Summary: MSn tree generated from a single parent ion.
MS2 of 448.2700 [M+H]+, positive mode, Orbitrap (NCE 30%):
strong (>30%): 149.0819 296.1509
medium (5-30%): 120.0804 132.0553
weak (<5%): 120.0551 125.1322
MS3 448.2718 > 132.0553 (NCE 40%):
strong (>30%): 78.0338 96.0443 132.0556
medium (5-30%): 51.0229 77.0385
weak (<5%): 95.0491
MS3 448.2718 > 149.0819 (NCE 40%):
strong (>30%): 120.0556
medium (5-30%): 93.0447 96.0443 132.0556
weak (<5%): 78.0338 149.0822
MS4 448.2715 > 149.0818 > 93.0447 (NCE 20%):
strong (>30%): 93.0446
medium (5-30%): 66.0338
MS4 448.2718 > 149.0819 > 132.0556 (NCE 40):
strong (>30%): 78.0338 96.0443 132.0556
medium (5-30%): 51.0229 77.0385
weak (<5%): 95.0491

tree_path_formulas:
C26H34N5O2+ -(C19H28N2O2)-> C7H6N3+
C26H34N5O2+ -(C19H25NO2)-> C7H9N4+ -(C2H4N2)-> C5H5N2+
C26H34N5O2+ -(C19H25NO2)-> C7H9N4+ -(H3N)-> C7H6N3+
- What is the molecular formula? C26H33N5O2
- 2D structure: CC(C)C1CCC(C(=O)NC(Cc2ccccc2)C(=O)NCc2nnc3ccccn23)CC1
